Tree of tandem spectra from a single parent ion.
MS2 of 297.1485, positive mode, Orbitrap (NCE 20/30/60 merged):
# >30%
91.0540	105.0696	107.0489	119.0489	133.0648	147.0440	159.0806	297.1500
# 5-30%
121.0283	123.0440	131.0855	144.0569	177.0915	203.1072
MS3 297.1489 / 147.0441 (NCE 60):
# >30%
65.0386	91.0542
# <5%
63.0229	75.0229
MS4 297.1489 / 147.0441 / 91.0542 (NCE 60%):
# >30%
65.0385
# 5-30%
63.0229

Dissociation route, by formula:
C19H21O3+, minus C10H14O gives C9H7O2+, minus C2O2 gives C7H7+
adduct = [M+H]+
formula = C19H20O3
smiles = O=C(C=Cc1ccc(O)cc1)CCCCc1ccc(O)cc1
name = 1,7-Bis(4-hydroxyphenyl)hept-1-en-3-one
